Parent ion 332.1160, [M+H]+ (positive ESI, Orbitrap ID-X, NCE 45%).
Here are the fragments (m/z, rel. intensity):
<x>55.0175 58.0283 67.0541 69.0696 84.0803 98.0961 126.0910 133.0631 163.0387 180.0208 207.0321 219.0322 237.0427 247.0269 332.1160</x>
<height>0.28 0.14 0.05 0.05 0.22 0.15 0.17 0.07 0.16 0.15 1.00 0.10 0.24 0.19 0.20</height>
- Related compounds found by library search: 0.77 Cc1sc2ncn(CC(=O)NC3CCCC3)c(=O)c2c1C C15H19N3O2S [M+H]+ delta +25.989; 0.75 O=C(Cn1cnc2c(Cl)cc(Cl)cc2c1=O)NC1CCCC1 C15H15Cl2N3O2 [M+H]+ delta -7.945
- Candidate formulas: C12H23F2NO3S2 (-0.1 ppm), C17H18ClN3O2 (-0.1 ppm), C9H20Cl2FN7O (-1.0 ppm); 25 CHNOPSFCl formulas within 5 ppm
- Neutral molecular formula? C17H18ClN3O2
- What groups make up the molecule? amide; benzene ring; pyrimidine; aryl chloride
- Molecular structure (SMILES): O=C(Cn1cnc(-c2ccc(Cl)cc2)cc1=O)NC1CCCC1
